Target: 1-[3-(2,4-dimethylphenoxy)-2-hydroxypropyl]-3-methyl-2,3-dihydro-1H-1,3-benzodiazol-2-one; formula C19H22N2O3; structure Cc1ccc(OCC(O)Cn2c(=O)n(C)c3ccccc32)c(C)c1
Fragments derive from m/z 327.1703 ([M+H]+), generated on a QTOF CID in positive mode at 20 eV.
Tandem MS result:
high | 205.0979
mid | 327.1717, 161.0717, 161.0965, 187.0876
low | 309.1615
Ion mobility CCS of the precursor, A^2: 178.6
